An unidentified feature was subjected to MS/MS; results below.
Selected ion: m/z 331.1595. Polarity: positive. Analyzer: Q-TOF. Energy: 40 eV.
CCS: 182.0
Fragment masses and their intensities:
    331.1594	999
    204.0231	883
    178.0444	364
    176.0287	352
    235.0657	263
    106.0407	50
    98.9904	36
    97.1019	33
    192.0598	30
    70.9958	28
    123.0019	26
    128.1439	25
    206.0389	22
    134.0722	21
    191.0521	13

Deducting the [M+H]+ adduct from the precursor gives 331.1595 - 1.0073 = 330.1522 Da.
Formula: C17H22N4OS, +2.4 ppm, RDBE 9 (one of 46 candidates at 10 ppm).
Reading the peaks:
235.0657 C10H11N4OS+, loss of C7H12
204.0231 C9H6N3OS+, loss of C8H17N
178.0444 C8H8N3S+, loss of C9H15NO
176.0287 C8H6N3S+, loss of C9H17NO
97.1019 C7H13+, loss of C10H10N4OS
Structural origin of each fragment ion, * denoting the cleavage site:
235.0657 *N(C)C(=O)c1sc(-c2ncccn2)nc1C
204.0231 *C(=O)c1sc(-c2ncccn2)nc1C
178.0444 *c1sc(-c2ncccn2)nc1C
176.0287 *c1sc(-c2ncccn2)nc1C
Annotation: n1c(-c2ncccn2)sc(C(=O)N(C)CC2CCCCC2)c1C, C17H22N4OS
